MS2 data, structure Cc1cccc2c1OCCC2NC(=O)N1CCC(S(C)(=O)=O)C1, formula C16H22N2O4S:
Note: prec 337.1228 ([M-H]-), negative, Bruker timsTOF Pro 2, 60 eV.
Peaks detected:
63.9627 32
78.9861 100
106.0429 4
107.0507 70
132.0445 12
162.0928 5
